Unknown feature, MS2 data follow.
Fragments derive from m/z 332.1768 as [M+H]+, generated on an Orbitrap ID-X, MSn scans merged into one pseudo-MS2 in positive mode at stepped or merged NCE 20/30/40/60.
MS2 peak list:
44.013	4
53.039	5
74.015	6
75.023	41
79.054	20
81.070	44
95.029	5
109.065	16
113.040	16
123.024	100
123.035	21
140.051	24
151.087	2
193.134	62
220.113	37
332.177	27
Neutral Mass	331.1696
Fragments	220.113 C13H15FNO+; 193.134 C11H17N2O+; 123.024 C7H4FO+; 81.070 C6H9+; 75.023 C6H3+
Formula	C18H22FN3O2
Rdbe	9
Smiles	c1ccc(F)c(C(=O)NC2(c3nc(C(C)C)no3)CCCCC2)c1
Name	2-FLUORO-N-{1-[3-(PROPAN-2-YL)-1,2,4-OXADIAZOL-5-YL]CYCLOHEXYL}BENZAMIDE
